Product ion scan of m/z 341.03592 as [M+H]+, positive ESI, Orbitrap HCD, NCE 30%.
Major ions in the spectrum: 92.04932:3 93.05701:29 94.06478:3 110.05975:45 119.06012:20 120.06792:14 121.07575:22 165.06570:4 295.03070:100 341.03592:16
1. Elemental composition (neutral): C14H13ClN2O4S
2. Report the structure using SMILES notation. O=C(O)CN(Cc1ccccn1)S(=O)(=O)c1cccc(Cl)c1
